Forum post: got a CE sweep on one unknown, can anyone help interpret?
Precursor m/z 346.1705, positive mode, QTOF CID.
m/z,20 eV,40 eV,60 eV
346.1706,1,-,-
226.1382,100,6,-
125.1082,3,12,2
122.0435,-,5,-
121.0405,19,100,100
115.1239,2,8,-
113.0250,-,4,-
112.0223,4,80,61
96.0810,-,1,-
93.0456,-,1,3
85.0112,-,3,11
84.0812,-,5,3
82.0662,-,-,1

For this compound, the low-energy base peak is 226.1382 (C11H20N3S+) and the high-energy base peak is 121.0405 (C6H5N2O+).
{"adduct": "[M+H]+", "fragments": "226.1382 C11H20N3S+; 125.1082 C7H13N2+; 121.0405 C6H5N2O+; 112.0223 C5H6NS+", "formula": "C17H23N5OS", "smiles": "Cc1ncsc1CN(C)CC1CCN(C(=O)Nc2ccncc2)C1"}
